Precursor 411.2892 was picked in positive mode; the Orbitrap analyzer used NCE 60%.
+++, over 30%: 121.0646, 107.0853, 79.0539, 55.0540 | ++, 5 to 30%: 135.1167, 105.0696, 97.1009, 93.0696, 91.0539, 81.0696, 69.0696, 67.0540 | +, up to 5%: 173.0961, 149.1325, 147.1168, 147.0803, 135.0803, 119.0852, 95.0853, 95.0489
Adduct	[M+H]+
Neutral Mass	410.2821
Candidate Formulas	C27H38O3 (-0.4 ppm), C19H40ClFN4O2 (-1.1 ppm), C20H38N6OS (-2.1 ppm), C21H43ClO5 (+4.9 ppm); 18 CHNOPSFCl formulas within 5 ppm
Formula	C27H38O3
Fragments	135.1167 C10H15+, 121.0646 C8H9O+, 107.0853 C8H11+, 79.0539 C6H7+, 55.0540 C4H7+
Smiles	CC12C=CC(=O)C=C1CCC1C2CCC2(C)C(OC(=O)CCC3CCCC3)CCC12
Name	Boldenone Cypionate
